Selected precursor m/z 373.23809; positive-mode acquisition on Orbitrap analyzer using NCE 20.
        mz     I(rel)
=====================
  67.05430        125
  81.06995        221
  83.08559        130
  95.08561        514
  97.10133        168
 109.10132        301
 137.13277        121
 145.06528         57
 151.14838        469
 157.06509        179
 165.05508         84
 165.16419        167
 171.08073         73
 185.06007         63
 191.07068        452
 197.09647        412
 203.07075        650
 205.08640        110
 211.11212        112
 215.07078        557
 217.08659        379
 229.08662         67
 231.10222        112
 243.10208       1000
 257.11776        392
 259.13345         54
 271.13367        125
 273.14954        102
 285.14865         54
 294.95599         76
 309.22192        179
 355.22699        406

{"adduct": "[M+H-H2O]+", "neutral_mass": "390.2406", "precursor_ion": "C23H33O4+", "fragments": "355.22699 C23H31O3+; 243.10208 C15H15O3+; 215.07078 C13H11O3+; 203.07075 C12H11O3+; 197.09647 C14H13O+; 191.07068 C11H11O3+; 151.14838 C11H19+; 95.08561 C7H11+", "neutral_losses": "H2O (water) to 355.22699", "formula": "C23H34O5", "rdbe": "7", "class": "Phenoxyacetic acid derivatives", "groups": "carboxylic acid; alcohol; benzene ring", "smiles": "CCCCCC(O)CCC1C(O)CC2Cc3c(cccc3OCC(=O)O)CC21", "name": "Treprostinil"}
